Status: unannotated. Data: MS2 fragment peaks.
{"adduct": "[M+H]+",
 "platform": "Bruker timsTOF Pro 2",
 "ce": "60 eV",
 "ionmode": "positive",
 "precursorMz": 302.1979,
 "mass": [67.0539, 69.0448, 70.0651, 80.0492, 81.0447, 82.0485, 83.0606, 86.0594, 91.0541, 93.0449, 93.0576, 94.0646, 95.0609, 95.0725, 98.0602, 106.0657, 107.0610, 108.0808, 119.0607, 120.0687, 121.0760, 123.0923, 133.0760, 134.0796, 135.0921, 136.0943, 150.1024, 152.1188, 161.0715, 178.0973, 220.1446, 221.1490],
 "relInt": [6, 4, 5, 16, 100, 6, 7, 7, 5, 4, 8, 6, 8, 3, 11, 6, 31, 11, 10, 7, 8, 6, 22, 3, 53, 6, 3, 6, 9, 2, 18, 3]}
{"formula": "C16H23N5O", "groups": "amide, piperidine, imidazole, pyrazole", "smiles": "Cc1nccn1CCCC(=O)N1CCCC(c2ccn[nH]2)C1"}
